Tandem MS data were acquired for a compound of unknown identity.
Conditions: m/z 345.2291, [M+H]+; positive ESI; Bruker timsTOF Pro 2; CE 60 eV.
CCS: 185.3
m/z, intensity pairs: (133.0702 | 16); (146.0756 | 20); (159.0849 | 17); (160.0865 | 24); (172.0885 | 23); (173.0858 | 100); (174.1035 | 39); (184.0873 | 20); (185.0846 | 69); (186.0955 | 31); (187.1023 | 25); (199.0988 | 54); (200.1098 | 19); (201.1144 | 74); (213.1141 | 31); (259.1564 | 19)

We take [M+H]+, so the intact neutral weighs 345.2291 - 1.0073 = 344.2218 Da.
There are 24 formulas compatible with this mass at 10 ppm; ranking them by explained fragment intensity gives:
C19H28N4O2 +1.7 ppm, 86%
C17H33N2O3P -3.1 ppm, 82%
C18H33ClN2O2 -3.6 ppm, 78%
C9H26F2N10O2 +2.9 ppm, 72%
Looks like C19H28N4O2 is the answer: fragments fit, +1.7 ppm, RDBE 8.
Explaining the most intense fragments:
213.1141 C12H13N4+, loss of C7H16O2
201.1144 C11H13N4+, loss of C8H16O2
199.0988 C11H11N4+, loss of C8H18O2
187.1023 C12H13NO+, loss of C7H16N3O
185.0846 C10H9N4+, loss of C9H20O2
174.1035 C10H12N3+, loss of C9H17NO2
160.0865 C9H10N3+, loss of C10H19NO2
Match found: C19H28N4O2 / Cc1cc(N2CCCOC(C)C2)c(C#N)c(N2CCCOC(C)C2)n1
